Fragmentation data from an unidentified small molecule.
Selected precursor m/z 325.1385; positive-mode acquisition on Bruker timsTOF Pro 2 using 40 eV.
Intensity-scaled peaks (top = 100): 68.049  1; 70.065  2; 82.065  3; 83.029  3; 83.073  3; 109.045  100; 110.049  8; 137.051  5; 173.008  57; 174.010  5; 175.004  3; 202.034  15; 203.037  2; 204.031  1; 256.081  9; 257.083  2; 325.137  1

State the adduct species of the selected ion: [M+H]+. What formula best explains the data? C16H21FN2O2S. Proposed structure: Cc1cc(F)cc(S(=O)(=O)N2CCC(N3CC=CC3)CC2)c1.
